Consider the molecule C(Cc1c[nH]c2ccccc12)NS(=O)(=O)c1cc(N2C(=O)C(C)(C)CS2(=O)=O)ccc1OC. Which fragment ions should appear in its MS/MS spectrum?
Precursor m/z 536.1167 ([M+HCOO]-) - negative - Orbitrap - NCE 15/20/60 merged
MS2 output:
Large [30-100%]: m/z 227.011
Medium [5-30%]: m/z 63.962	148.027	181.990	283.074	370.084	490.109 [C22H24N3O6S2-]
Small [0-5%]: m/z 77.965	162.022	194.986	255.079	442.142
